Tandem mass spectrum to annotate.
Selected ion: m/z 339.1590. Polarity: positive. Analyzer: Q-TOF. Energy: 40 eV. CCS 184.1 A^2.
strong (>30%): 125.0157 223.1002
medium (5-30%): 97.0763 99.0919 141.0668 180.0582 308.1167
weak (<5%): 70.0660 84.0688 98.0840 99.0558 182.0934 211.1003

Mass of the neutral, [M+H]+ basis: 339.1590 - 1.0073 = 338.1517 Da
formula_candidates=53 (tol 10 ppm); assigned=C16H23ClN4O2; error=+2.3 ppm; rdbe=7
Observed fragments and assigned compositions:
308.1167 C15H19ClN3O2+, loss of methylamine (CH5N)
223.1002 C12H16ClN2+, loss of C4H8N2O2
180.0582 C10H11ClN+, loss of C6H13N3O2
125.0157 C7H6Cl+, loss of C9H18N4O2; chlorobenzyl
97.0763 C5H9N2+, loss of C11H15ClN2O2
Product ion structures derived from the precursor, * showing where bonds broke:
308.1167 *C(=O)NC(=O)CCN1CCN(Cc2ccccc2Cl)CC1
223.1002 *CN1CCN(Cc2ccccc2Cl)CC1
125.0157 *Cc1ccccc1Cl
Answer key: 1-(3-{4-[(2-chlorophenyl)methyl]piperazin-1-yl}propanoyl)-3-methylurea (C16H23ClN4O2); SMILES C1CN(Cc2ccccc2Cl)CCN1CCC(=O)NC(=O)NC
